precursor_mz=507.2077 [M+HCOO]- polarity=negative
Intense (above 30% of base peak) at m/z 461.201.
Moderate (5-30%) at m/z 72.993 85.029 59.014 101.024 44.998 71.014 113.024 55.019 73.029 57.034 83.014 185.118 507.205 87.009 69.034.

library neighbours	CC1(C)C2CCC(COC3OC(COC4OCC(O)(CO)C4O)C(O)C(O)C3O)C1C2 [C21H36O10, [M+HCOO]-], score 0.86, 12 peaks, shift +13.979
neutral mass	462.2101
formula	C21H34O11
instrument	Orbitrap ID-X, MSn scans merged into one pseudo-MS2
collision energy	NCE 15/20/40/60 merged
